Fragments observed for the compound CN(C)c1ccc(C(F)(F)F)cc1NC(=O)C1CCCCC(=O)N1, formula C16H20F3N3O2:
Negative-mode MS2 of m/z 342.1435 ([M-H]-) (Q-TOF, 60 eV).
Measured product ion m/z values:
strong (>30%): 160.038 200.021 215.044
medium (5-30%): 188.057 195.038
weak (<5%): 143.061 148.044 173.046 175.030 185.032 194.032 203.080
Collision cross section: 180.6
